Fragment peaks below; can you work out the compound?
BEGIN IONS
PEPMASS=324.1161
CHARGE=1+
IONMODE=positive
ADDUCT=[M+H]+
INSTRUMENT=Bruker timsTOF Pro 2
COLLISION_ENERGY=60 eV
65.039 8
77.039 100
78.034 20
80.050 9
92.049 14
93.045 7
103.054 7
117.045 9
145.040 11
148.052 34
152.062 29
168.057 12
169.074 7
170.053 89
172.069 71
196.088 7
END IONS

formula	C15H15F2N3O3
smiles	COC(=O)C1CCn2c(nnc2C(F)(F)Oc2ccccc2)C1
name	methyl 3-[difluoro(phenoxy)methyl]-5H,6H,7H,8H-[1,2,4]triazolo[4,3-a]pyridine-7-carboxylate
